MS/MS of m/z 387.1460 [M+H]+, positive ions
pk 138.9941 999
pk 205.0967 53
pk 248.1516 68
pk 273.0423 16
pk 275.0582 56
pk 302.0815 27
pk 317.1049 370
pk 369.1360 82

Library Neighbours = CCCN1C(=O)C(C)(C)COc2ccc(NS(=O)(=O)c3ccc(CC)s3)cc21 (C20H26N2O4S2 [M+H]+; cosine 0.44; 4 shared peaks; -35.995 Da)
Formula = C21H23ClN2O3
Precursor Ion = C21H24ClN2O3+
Fragments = 369.1360 C21H22ClN2O2+, 317.1049 C17H18ClN2O2+, 138.9941 C7H4ClO+
Smiles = CCCN1C(=O)C(C)(C)COc2ccc(NC(=O)c3ccc(Cl)cc3)cc21
Instrument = Orbitrap ID-X
Collision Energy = NCE 30
